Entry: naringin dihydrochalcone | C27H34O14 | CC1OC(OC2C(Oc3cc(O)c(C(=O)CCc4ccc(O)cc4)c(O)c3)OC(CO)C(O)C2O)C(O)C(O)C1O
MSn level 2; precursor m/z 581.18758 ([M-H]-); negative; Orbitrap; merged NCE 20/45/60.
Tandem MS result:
81.03414 <6>
93.03421 <7>
119.04997 <10>
123.04493 <26>
125.02419 <19>
167.03484 <100>
179.03473 <12>
209.04477 <5>
273.07613 <70>
581.18549 <88>
